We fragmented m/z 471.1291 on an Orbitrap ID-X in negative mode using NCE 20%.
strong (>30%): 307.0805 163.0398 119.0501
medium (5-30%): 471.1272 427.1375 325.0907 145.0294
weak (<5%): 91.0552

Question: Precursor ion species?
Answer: [M-H]-
Question: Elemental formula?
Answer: C24H24O10
Question: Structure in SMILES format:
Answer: O=C(C=Cc1ccc(O)cc1)OCC1OC(OC(=Cc2ccccc2)C(=O)O)C(O)C(O)C1O
